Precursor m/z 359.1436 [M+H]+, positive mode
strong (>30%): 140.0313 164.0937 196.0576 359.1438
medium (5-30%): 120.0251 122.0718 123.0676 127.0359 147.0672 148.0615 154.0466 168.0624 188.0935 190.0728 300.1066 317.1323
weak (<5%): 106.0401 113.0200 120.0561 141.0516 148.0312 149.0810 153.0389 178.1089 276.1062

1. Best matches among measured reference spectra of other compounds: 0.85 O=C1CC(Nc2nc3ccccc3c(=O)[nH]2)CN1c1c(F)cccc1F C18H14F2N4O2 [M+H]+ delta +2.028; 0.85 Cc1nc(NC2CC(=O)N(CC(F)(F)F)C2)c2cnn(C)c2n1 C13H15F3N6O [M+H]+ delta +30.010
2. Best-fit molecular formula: C17H16F2N6O
3. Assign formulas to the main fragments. 317.1323 C15H15F2N6+; 196.0576 C10H8F2NO+; 168.0624 C9H8F2N+; 148.0615 C6H6N5+; 140.0313 C7H4F2N+
4. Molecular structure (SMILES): Cc1nc(NC2CC(=O)N(c3c(F)cccc3F)C2)c2cnn(C)c2n1
5. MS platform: Bruker timsTOF Pro 2
6. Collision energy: stepped 20/40/60 eV
7. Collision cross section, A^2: 187.2
